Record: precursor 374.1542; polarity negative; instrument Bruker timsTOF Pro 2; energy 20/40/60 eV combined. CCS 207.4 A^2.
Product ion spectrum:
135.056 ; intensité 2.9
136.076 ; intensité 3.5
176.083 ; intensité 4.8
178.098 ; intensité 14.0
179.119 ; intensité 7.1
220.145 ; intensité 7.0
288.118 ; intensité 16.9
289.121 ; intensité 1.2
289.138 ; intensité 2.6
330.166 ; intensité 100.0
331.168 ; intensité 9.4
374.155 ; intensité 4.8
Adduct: [M-H]-
Neutral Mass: 375.1617
Precursor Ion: C19H24N3O3S-
Fragments: 330.166 C18H24N3OS-; 288.118 C15H18N3OS-; 178.098 C9H12N3O-
Neutral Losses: CO2 (carbon dioxide) to 330.166
Formula: C19H25N3O3S
Rdbe: 9
Groups: carboxylic acid, tertiary amine, pyrrolidine, thiophene
Smiles: Cc1sc(C(=O)O)cc1CN1CC2CCCC2(c2nc(C(C)C)no2)C1
